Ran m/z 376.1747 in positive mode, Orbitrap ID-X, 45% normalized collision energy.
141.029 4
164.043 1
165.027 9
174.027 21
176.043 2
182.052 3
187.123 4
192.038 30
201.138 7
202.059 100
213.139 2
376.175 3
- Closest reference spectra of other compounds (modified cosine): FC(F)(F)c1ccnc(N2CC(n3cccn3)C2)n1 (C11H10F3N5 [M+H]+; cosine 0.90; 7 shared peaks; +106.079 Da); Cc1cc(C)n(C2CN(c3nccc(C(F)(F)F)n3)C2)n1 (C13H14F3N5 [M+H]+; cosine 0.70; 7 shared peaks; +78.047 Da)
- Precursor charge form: [M+H]+
- Formulas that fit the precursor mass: C19H20F3N5 (+0.9 ppm), C15H32Cl2FN3S (-1.0 ppm), C21H26FNO2S (+1.6 ppm), C11H27FN5O6P (-2.3 ppm), C14H30ClNO8 (+3.8 ppm); 35 CHNOPSFCl formulas within 5 ppm
- What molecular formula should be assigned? C19H20F3N5
- For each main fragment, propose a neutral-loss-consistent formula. 202.059 C8H7F3N3+; 201.138 C13H17N2+; 187.123 C12H15N2+; 174.027 C6H3F3N3+; 165.027 C8H3F2N2+
- Functional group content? benzene ring; imidazole; pyrimidine; trifluoromethyl
- Annotated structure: CC(C)(C)c1nc2ccccc2n1C1CN(c2nccc(C(F)(F)F)n2)C1
